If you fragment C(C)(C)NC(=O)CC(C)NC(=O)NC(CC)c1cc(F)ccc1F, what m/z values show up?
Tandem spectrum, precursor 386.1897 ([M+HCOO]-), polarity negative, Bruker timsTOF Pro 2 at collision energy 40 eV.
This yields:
mz: [100.077,126.092,143.120,193.079,193.089,213.085]
height: [100,8,72,8,3,8]
Collision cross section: 189.5
